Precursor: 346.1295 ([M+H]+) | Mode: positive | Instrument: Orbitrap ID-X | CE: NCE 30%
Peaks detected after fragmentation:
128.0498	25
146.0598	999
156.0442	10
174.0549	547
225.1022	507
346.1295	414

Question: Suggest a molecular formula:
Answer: C19H15N5O2
Question: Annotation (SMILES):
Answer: N#Cc1nccnc1OC1CCN(C(=O)c2nccc3ccccc23)C1
